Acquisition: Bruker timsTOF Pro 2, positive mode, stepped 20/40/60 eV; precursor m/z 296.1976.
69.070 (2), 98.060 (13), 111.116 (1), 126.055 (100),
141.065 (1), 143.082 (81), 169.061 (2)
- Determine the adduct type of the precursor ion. [M+H]+
- Which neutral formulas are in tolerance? C15H25N3O3 (+2.5 ppm), C13H22FN7 (-5.9 ppm), C12H29N3O3S (-8.9 ppm); 14 CHNOPSFCl formulas within 10 ppm
- What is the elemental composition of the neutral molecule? C15H25N3O3
- Note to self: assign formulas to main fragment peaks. 143.082 C6H11N2O2+; 126.055 C6H8NO2+; 98.060 C5H8NO+
- What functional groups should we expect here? imide, urea
- Molecular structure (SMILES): CC1CCCC(NC(=O)NCCN2C(=O)CCC2=O)CC1
